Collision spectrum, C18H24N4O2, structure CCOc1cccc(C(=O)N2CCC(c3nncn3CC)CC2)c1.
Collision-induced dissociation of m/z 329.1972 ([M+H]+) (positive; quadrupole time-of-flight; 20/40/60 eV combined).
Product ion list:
+++ (> 30 %)	149.061 329.199
++ (5–30 %)	77.040 91.055 121.030 121.066
+ (≤ 5 %)	93.034 179.130
